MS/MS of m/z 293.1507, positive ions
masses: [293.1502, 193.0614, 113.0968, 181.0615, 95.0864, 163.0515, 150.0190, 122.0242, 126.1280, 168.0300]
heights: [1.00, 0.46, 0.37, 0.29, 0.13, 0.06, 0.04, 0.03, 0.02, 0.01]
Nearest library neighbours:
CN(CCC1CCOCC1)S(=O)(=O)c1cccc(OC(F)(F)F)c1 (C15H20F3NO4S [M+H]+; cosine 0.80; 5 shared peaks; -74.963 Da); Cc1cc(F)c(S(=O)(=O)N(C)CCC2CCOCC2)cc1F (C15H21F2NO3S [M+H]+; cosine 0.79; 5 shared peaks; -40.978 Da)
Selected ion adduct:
[M+H]+
Provide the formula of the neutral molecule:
C15H20N2O4
Main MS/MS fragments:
193.0614 C9H9N2O3+; 181.0615 C8H9N2O3+; 163.0515 C8H7N2O2+; 113.0968 C7H13O+; 95.0864 C7H11+
Substructure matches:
carboxylic acid; amide; pyridine
Identify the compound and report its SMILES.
CN(CCC1CCOCC1)C(=O)c1ccc(C(=O)O)cn1
Instrument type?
Bruker timsTOF Pro 2
Energy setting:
20 eV
